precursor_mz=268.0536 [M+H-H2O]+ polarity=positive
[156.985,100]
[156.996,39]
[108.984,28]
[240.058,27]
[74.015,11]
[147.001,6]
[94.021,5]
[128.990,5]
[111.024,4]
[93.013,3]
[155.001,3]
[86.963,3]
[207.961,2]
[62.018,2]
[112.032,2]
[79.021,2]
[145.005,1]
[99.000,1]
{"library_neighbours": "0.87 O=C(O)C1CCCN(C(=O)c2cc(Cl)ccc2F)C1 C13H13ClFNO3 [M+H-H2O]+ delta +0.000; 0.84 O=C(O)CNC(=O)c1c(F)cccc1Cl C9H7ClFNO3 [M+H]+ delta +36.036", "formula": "C13H13ClFNO3", "fragments": "240.058 C12H12ClFNO+; 156.985 C7H3ClFO+; 128.990 C6H3ClF+; 108.984 C6H2Cl+; 94.021 C6H3F+; 93.013 C6H2F+; 74.015 C6H2+", "neutral_losses": "CO (carbon monoxide) to 240.058", "groups": "carboxylic acid, amide, benzene ring, aryl fluoride, aryl chloride", "smiles": "c1(F)cccc(C(=O)NC2(C(=O)O)CCCC2)c1Cl", "instrument": "Orbitrap ID-X, MSn scans merged into one pseudo-MS2", "collision_energy": "stepped or merged NCE 15/20/40/60"}
